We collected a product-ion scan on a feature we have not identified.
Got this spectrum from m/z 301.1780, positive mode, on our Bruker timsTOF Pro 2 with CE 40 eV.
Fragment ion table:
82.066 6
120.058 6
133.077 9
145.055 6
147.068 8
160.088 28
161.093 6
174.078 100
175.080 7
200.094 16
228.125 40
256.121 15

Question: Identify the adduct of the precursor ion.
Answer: [M+H]+
Question: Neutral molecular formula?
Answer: C15H20N6O
Question: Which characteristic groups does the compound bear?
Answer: amide, aniline nitrogen, piperidine, pyrazole
Question: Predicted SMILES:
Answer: CN(C)C(=O)C1CCN(c2cncc(-n3cccn3)n2)CC1
